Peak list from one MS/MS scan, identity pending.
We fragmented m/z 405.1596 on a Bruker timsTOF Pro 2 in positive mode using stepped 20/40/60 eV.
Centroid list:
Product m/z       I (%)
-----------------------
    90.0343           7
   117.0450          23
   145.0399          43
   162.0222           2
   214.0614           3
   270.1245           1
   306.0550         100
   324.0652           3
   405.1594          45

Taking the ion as [M+H]+, the neutral mass is 405.1596 - 1.0073 = 404.1523 Da.
147 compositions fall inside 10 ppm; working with C19H24N4O4S (+1.2 ppm; RDBE 10).
The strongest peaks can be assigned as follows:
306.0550 C13H12N3O4S+, loss of C6H13N
145.0399 C8H5N2O+, loss of C11H20N2O3S
117.0450 C7H5N2+, loss of C12H20N2O4S
Give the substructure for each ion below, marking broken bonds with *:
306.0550 *C(=O)c1nc(C(=O)NC2CCS(=O)(=O)C2)n2ccccc12
117.0450 *c1nc(*)n2ccccc12
Our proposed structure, O=C(NC1CCS(=O)(=O)C1)c1nc(C(=O)N2CCCCCC2)c2ccccn12, matches the formula C19H24N4O4S.
